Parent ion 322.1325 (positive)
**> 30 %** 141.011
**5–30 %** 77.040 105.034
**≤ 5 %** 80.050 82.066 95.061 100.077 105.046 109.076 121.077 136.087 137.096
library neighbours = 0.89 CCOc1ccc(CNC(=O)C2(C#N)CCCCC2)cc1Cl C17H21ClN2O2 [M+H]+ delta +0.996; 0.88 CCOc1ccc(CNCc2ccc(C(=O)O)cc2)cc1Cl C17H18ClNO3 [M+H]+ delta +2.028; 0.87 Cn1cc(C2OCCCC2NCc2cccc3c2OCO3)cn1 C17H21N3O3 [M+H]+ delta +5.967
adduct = [M+H]+
formula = C16H20ClN3O2
fragments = 141.011 C7H6ClO+; 105.034 C7H5O+; 95.061 C5H7N2+; 77.040 C6H5+
diagnostic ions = 100.077 = methylene-morpholinium; 77.040 = phenyl
rdbe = 8
smiles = Cn1cc(C2(C)CN(Cc3ccc(O)c(Cl)c3)CCO2)cn1
instrument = Bruker timsTOF Pro 2
collision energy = 60 eV
ccs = 174.6
